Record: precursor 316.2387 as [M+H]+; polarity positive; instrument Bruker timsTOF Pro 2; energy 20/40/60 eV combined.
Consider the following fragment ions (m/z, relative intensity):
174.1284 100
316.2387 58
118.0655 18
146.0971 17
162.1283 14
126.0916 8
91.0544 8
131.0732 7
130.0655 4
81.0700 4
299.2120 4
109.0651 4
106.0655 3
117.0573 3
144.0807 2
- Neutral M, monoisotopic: 315.2311
- Formula, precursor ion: C19H30N3O+
- Assign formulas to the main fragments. 174.1284 C12H16N+; 146.0971 C10H12N+; 118.0655 C8H8N+
- formula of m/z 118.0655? C8H8N+
- Lost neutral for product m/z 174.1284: C7H14N2O
- Diagnostic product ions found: 91.0544 = benzyl/tropylium
- Elemental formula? C19H29N3O
- Degree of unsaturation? 7
- Identify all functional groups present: amide, primary amine, aniline nitrogen, benzene ring, piperidine
- Translate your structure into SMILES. NC1CCCC(C(=O)NCc2ccccc2N2CCCCC2)C1
- Which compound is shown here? rac-(1R,3R)-3-amino-N-{[2-(piperidin-1-yl)phenyl]methyl}cyclohexane-1-carboxamide
